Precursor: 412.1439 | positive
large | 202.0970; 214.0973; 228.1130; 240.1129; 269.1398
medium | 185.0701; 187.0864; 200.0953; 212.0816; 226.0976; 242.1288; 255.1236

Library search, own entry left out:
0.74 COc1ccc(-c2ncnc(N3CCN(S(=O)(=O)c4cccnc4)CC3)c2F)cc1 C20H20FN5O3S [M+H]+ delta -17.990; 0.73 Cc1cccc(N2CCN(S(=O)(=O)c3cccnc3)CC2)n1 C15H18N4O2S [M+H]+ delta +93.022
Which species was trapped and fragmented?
[M+H]+
What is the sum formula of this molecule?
C20H21N5O3S
Product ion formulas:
269.1398 C15H17N4O+; 255.1236 C14H15N4O+; 242.1288 C14H16N3O+; 240.1129 C14H14N3O+; 228.1130 C13H14N3O+; 226.0976 C13H12N3O+; 214.0973 C12H12N3O+; 212.0816 C12H10N3O+
Which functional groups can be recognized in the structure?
methoxy, sulfonamide, benzene ring, pyridine, piperazine
Putative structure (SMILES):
COc1ccccc1-c1ccc(N2CCN(S(=O)(=O)c3cccnc3)CC2)nn1
Instrument:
Orbitrap ID-X
Which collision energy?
NCE 60
